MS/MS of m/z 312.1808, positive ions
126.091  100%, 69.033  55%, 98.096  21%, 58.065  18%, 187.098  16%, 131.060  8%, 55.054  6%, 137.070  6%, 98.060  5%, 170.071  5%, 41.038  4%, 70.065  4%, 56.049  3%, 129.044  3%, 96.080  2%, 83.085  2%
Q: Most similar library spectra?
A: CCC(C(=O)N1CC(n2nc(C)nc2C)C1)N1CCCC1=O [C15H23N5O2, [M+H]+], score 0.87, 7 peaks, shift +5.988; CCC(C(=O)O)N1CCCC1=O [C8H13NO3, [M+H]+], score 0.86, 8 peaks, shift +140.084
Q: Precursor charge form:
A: [M+H]+
Q: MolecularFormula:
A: C17H21N5O
Q: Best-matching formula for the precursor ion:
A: C17H22N5O+
Q: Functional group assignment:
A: lactam, pyridine, pyrimidine
Q: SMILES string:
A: Cc1nc(NC(C)CN2CCCC2=O)cc(-c2ccccn2)n1
Q: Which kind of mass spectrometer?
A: Orbitrap ID-X
Q: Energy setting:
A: NCE 60%
